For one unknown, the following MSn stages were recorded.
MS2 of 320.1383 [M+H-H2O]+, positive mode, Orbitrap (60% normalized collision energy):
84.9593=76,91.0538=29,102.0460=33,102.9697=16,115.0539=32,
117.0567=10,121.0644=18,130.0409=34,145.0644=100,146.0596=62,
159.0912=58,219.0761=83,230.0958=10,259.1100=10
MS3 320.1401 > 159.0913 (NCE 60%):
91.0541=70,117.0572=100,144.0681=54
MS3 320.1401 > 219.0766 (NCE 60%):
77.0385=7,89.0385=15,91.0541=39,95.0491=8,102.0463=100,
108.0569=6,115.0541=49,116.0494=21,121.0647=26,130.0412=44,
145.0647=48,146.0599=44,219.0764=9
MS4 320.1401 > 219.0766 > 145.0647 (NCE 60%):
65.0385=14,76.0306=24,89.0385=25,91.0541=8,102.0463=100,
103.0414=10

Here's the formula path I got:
C19H18N3O2+ -(C9H7NO2)-> C10H11N2+
formula: C19H19N3O3
smiles: c1(C)ccc(CO)cc1NC(=O)c1cc(-c2cccc(OC)c2)n[nH]1
